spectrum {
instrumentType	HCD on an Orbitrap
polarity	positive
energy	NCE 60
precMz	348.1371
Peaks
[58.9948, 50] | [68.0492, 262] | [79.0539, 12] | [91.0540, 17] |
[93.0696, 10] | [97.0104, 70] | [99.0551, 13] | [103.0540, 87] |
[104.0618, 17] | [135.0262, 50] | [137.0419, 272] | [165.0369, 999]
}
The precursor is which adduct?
[M+H]+
Provide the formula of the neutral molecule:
C17H21N3O3S
Predicted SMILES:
CCc1nnc(C2CC(O)CN2C(=O)c2csc3c2CCCC3)o1
